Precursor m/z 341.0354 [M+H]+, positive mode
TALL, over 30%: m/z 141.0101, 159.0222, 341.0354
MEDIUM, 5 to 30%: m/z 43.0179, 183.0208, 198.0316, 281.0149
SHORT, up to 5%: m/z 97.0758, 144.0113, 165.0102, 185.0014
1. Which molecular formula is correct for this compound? C14H13ClN2O4S
2. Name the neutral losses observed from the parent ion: C2H4O2 (acetic acid) to 281.0149
3. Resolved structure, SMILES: O=C(O)CC(NS(=O)(=O)c1cccnc1)c1cccc(Cl)c1
4. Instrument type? Orbitrap ID-X
5. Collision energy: NCE 20
